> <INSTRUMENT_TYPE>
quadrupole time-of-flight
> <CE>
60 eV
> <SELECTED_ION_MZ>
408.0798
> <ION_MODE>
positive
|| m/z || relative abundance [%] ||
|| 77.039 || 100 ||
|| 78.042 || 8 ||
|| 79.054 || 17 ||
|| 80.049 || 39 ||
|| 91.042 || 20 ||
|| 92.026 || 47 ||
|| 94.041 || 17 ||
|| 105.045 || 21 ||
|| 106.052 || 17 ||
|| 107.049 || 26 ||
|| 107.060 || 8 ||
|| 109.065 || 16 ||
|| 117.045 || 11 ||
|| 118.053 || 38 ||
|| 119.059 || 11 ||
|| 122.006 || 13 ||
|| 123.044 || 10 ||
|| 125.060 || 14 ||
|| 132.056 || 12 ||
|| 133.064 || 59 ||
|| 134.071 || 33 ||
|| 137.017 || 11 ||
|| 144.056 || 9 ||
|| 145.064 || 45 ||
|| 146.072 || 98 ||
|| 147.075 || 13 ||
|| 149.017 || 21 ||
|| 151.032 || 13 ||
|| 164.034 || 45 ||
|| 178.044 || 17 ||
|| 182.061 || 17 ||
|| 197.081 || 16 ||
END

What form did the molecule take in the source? [M+H]+. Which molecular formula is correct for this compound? C16H17N5O4S2. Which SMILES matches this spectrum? COc1ccc(OC)c(S(=O)(=O)Nc2cccc(-n3nnnc3SC)c2)c1.
